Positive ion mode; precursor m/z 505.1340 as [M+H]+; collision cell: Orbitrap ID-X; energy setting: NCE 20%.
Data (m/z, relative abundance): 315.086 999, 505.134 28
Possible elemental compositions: C24H24O12 (-0.1 ppm), C16H22FN8O8P (-3.0 ppm), C30H13FN8 (+4.0 ppm), C16H31Cl2N6O4PS (+5.0 ppm); 263 CHNOPSFCl formulas within 5 ppm
Neutral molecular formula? C24H24O12
Identify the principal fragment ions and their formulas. 315.086 C17H15O6+
Natural-product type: Shikimates and Phenylpropanoids; Flavonoids
Write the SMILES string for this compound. COC(=O)C1OC(Oc2cc3oc(-c4ccc(OC)cc4)cc(=O)c3c(O)c2OC)C(O)C(O)C1O
Which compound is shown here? Comanthosid A
